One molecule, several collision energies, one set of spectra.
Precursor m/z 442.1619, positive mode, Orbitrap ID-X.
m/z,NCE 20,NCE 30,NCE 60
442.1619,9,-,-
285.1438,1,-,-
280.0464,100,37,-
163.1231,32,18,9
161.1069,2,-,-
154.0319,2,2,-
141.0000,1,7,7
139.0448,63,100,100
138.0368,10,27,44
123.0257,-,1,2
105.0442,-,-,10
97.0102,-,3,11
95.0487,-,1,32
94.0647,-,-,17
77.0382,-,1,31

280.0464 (C13H14NO2S2+) is most intense at low collision energy but is overtaken by 139.0448 (C7H9NS+) at high collision energy.
1. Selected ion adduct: [M+H]+
2. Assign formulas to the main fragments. 280.0464 C13H14NO2S2+, 163.1231 C10H15N2+, 139.0448 C7H9NS+, 138.0368 C7H8NS+, 97.0102 C5H5S+, 94.0647 C6H8N+, 77.0382 C6H5+
3. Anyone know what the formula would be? C23H27N3O2S2
4. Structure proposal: CC(NS(=O)(=O)c1ccccc1)C(c1cccs1)N1CCN(c2ccccc2)CC1
